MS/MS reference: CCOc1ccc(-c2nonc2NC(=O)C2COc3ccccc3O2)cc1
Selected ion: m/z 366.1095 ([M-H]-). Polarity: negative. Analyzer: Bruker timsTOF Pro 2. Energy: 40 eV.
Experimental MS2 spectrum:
93.036=10 | 108.023=10 | 109.030=100 | 111.021=16 | 121.030=26 | 149.025=12 | 203.047=7
Collision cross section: 189.7
